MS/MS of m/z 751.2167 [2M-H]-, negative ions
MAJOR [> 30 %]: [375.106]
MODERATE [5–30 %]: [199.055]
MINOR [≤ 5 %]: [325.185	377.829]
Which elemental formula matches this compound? C16H17FN6O2S
MS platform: Bruker timsTOF Pro 2
Collision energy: 60 eV
Collision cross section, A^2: 288.4
